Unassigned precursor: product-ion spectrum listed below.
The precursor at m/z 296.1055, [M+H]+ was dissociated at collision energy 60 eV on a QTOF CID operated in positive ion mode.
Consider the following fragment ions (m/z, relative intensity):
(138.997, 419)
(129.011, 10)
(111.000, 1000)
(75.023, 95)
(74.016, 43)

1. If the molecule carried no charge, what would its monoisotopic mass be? 295.0975
2. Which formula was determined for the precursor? C15H19ClNO3+
3. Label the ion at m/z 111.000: C6H4Cl+
4. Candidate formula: C15H18ClNO3
5. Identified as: 3-[1-(4-chlorobenzoyl)piperidin-3-yl]propanoic acid
6. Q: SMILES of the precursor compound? O=C(O)CCC1CCCN(C(=O)c2ccc(Cl)cc2)C1
